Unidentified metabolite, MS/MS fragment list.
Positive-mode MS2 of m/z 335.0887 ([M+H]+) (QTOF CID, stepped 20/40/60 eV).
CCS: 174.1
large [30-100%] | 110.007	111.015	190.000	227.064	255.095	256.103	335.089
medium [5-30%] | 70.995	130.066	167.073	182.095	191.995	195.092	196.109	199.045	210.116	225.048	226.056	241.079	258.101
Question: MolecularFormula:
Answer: C16H18N2O2S2
Question: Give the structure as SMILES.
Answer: C#Cc1cccc(N(CC)Cc2csc(CS(C)(=O)=O)n2)c1
